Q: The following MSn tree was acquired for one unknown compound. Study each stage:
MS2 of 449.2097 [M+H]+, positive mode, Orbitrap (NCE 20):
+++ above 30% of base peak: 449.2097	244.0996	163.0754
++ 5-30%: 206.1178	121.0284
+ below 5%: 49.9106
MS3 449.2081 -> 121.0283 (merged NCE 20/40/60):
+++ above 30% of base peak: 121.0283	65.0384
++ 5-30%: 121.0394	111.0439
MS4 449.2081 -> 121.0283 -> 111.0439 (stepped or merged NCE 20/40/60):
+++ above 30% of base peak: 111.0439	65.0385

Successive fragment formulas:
C24H26FN6O2+ -(C17H21FN6)-> C7H5O2+
1. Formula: C24H25FN6O2
2. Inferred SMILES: CC(C)Oc1ccc(C(=O)NCCn2ncc3c(NCc4ccc(F)cc4)ncnc32)cc1
